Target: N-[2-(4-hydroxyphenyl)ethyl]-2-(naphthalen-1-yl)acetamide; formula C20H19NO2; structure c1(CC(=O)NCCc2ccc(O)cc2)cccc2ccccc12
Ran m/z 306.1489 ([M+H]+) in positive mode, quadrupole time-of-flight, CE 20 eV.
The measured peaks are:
(121.065,100)
(138.092,46)
(306.149,31)
(141.070,28)
Collision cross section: 170.2
